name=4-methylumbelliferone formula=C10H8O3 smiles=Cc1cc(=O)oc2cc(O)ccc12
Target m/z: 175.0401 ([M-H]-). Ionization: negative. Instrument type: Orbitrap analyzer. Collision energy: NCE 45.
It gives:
mz, I %
41.0029, 7
44.9978, 58
65.0028, 8
77.0392, 2
89.0393, 20
91.0186, 2
95.0499, 13
103.0551, 4
105.0343, 6
119.0499, 53
123.0449, 29
130.0421, 10
131.0500, 50
132.0215, 2
133.0293, 89
147.0449, 51
175.0399, 100
